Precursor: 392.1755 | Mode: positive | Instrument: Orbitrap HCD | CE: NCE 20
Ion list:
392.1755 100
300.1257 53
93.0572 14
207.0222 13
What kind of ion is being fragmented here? [M+H]+
Which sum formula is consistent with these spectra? C26H21N3O
Q: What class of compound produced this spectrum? Indoles and derivatives
Candidate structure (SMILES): C1(Cc2ccncc2)(Cc2ccncc2)C(=O)N(c2ccccc2)c2ccccc21
So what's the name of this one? Linopirdine
